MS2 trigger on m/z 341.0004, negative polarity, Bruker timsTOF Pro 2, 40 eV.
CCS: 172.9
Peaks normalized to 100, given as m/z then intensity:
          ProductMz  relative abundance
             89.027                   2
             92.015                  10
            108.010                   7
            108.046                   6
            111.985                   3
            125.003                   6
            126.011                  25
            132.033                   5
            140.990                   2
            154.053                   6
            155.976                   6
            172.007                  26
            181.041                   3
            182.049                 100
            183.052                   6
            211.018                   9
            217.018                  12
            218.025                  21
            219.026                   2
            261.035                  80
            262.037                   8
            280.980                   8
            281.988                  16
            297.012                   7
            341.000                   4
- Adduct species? [M-H]-
- Neutral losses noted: CO2 (carbon dioxide) to 297.012
- Deduce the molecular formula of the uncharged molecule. C13H11ClN2O5S
- Proposed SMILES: COc1ccc(S(=O)(=O)Nc2ccc(Cl)c(C(=O)O)c2)cn1
